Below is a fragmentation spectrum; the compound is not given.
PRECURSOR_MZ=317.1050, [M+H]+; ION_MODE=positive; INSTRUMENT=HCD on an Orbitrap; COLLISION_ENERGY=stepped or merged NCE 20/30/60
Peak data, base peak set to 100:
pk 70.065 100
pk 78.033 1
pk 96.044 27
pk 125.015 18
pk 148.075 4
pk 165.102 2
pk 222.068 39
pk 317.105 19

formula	C17H17ClN2O2
smiles	O=C(Cc1ccc(Cl)cc1)N1CCC(Oc2ccccn2)C1
